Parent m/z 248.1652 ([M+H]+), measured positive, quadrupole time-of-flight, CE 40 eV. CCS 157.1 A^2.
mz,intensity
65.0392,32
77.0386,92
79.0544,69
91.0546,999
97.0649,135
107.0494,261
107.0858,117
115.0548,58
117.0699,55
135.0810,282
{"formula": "C15H21NO2", "smiles": "CCOc1ccccc1CNC(=O)C1CC1(C)C"}
